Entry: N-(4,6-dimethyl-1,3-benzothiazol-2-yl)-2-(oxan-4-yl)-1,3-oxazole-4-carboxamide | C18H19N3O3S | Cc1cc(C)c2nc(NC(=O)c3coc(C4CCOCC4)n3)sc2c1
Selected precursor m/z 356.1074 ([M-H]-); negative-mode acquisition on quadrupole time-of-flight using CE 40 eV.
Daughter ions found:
strong (>30%): 215.0522 356.1070 [C18H18N3O3S-] 299.1101 [C16H17N3OS-] 162.0384 [C9H8NS-]
medium (5-30%): 177.0494 [C9H9N2S-] 328.1133 [C17H18N3O2S-] 295.1324 243.0481 201.0486 152.0721 [C8H10NO2-] 238.0985 313.0884 266.1302
weak (<5%): 313.1012 [C17H17N2O2S-] 256.0562 [C13H10N3OS-] 312.1185 [C17H18N3OS-]
CCS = 198.6
